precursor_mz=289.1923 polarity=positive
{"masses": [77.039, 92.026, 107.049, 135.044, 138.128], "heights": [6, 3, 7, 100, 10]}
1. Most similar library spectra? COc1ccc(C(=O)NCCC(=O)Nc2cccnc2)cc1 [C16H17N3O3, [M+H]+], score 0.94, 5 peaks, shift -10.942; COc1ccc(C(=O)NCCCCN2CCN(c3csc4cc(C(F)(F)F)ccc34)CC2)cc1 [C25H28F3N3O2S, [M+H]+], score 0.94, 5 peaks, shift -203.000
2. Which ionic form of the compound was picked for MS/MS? [M+H]+
3. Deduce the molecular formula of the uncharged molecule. C17H24N2O2
4. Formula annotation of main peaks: 138.128 C9H16N+; 135.044 C8H7O2+; 107.049 C7H7O+; 77.039 C6H5+
5. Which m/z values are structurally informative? 135.044 = methylenedioxybenzyl or methoxybenzoyl; 77.039 = phenyl
6. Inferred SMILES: COc1ccc(C(=O)NCC2CCN(C3CC3)CC2)cc1
7. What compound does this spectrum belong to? N-[(1-cyclopropylpiperidin-4-yl)methyl]-4-methoxybenzamide
8. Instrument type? Bruker timsTOF Pro 2
9. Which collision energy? 40 eV
